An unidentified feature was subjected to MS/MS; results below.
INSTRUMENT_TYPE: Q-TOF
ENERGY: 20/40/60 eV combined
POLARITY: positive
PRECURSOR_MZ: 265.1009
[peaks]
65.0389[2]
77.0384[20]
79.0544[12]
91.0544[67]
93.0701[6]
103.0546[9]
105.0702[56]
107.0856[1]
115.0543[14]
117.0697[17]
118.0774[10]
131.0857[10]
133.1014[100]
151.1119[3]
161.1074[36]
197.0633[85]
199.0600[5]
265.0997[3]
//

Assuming [M+H]+, what neutral mass results? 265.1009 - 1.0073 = 264.0936 Da.
Mass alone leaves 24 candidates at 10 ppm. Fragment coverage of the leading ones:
C13H16N2O2S +1.4 ppm, 99%
C10H17FN2O3S -2.9 ppm, 80%
C8H11F3N6O -3.9 ppm, 80%
C11H21O3PS -4.8 ppm, 80%
C13H13FN2O3 +9.9 ppm, 80%
With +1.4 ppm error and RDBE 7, C13H16N2O2S fits the fragments better than the alternatives.
Here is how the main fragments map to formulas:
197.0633 C10H13O2S+, loss of C3H4N2
133.1014 C10H13+, loss of C3H4N2O2S
118.0774 C9H10+, loss of C4H7N2O2S
117.0697 C9H9+, loss of C4H8N2O2S
115.0543 C9H7+, loss of C4H10N2O2S
79.0544 C6H7+, loss of C7H10N2O2S
77.0384 C6H5+, loss of C7H12N2O2S; phenyl
Everything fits CC(C)(C)c1ccc(S(=O)(=O)n2cccn2)cc1, a C13H16N2O2S molecule.
